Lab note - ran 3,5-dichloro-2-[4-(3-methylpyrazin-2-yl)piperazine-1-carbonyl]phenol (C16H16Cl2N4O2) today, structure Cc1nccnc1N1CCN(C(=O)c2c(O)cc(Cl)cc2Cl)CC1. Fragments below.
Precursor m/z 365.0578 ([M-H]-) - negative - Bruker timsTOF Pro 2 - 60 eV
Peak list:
160.9571 100 C6H3Cl2O-
159.9495 13
144.0460 5
143.0391 5
124.9796 40 C6H2ClO-
108.0568 44 C5H6N3-
89.0033 17 C6HO-
87.9949 12
